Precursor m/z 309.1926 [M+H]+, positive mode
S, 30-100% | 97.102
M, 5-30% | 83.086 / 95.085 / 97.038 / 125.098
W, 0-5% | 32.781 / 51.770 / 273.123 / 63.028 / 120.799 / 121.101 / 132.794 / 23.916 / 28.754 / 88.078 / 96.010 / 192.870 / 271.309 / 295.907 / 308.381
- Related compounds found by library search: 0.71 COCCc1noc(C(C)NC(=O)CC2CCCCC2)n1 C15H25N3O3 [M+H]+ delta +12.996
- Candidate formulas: C15H24N4O3 (+1.6 ppm), C15H32O2S2 (+3.1 ppm), C13H21FN8 (-6.5 ppm), C15H24F4N2 (-7.3 ppm); 14 CHNOPSFCl formulas within 10 ppm
- Which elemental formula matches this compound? C15H24N4O3
- Note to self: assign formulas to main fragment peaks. 97.102 C7H13+; 95.085 C7H11+; 83.086 C6H11+
- Which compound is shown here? 2-(2-cyclohexylacetamido)-N-[(5-methyl-1,2,4-oxadiazol-3-yl)methyl]propanamide
- Annotated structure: Cc1nc(CNC(=O)C(C)NC(=O)CC2CCCCC2)no1
- Which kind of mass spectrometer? Bruker timsTOF Pro 2
- CE: 60 eV
- CCS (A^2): 235.9
